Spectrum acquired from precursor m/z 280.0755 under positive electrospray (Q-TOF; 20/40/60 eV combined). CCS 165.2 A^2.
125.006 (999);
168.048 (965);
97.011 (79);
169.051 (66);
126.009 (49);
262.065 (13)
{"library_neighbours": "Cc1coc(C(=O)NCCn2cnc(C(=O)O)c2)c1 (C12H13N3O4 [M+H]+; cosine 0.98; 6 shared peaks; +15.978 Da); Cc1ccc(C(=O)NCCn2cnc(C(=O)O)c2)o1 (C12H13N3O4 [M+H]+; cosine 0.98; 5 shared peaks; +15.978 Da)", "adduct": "[M+H]+", "neutral_mass": "279.0678", "formula": "C12H13N3O3S", "fragments": "168.048 C8H10NOS+, 125.006 C6H5OS+, 97.011 C5H5S+", "groups": "carboxylic acid, amide, thiophene, imidazole", "name": "1-{2-[(4-methylthiophen-2-yl)formamido]ethyl}-1H-imidazole-4-carboxylic acid", "smiles": "n1cn(CCNC(=O)c2cc(C)cs2)cc1C(=O)O"}
